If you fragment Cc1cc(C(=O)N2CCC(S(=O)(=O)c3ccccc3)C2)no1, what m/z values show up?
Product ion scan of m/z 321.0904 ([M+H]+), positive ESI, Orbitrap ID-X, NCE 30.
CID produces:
- high (30-100%): 128.034 141.000 [C6H5O2S+] 256.064
- mid (5-30%): 95.049 96.044 [C5H6NO+] 105.044 [C6H5N2+] 125.005 [C6H5OS+] 131.085 179.081 [C9H11N2O2+] 195.047 [C10H11O2S+] 321.090 [C15H17N2O4S+]
- low (0-5%): 143.016 [C6H7O2S+]
